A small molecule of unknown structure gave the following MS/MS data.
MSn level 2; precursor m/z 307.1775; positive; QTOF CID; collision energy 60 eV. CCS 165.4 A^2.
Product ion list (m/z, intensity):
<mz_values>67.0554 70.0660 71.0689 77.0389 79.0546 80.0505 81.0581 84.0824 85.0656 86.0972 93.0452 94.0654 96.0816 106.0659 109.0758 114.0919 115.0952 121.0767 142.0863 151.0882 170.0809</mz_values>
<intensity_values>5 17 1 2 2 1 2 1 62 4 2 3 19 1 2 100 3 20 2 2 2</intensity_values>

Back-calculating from [M+H]+, 307.1775 - 1.0073 yields a neutral mass of 306.1702 Da.
17 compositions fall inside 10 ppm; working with C15H22N4O3 (+3.4 ppm; RDBE 7).
Explaining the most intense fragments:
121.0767 C7H9N2+, loss of C8H14N2O3
114.0919 C6H12NO+, loss of C9H11N3O2
96.0816 C6H10N+, loss of C9H13N3O3
86.0972 C5H12N+, loss of C10H11N3O3
85.0656 C5H9O+, loss of C10H14N4O2
70.0660 C4H8N+, loss of C11H15N3O3
67.0554 C5H7+, loss of C10H16N4O3
These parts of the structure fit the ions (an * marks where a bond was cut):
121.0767 *CCc1cnc(C)cn1
85.0656 *CCCCC(*)O
Output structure C(=O)(CN1CCCCC(O)C1=O)NCCc1cnc(C)cn1, formula C15H22N4O3.
